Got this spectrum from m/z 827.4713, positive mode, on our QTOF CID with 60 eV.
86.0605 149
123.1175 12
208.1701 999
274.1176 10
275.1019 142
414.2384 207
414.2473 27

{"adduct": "[2M+H]+", "formula": "C23H31N3O4", "fragments": "414.2384 C23H32N3O4+; 208.1701 C13H22NO+; 86.0605 C4H8NO+", "smiles": "COc1cc2ncn(CCCC(=O)NC(C)C3CC4CCC3C4)c(=O)c2cc1OC"}
